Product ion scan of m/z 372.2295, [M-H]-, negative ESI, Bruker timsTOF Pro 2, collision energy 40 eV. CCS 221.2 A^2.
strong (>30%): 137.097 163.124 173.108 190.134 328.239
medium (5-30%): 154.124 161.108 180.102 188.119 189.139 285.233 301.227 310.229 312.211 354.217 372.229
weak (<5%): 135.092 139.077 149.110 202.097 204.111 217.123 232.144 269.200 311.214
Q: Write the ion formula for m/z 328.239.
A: C20H30N3O-
Q: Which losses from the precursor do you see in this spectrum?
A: CO2 (carbon dioxide) to 328.239
Q: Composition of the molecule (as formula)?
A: C21H31N3O3
Q: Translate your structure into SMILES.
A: CC(C)(C)c1ncc2c(n1)CCN(C(=O)CC1(CC(=O)O)CCCCC1)C2
